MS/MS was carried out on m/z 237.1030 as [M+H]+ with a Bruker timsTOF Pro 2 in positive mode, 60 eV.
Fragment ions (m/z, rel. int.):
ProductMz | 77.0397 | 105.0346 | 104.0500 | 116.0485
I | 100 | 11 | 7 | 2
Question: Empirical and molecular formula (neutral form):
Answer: C15H12N2O
Question: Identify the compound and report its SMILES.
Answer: O=C(Nc1ccc2[nH]ccc2c1)c1ccccc1
Question: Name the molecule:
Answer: N-(1H-indol-5-yl)benzamide
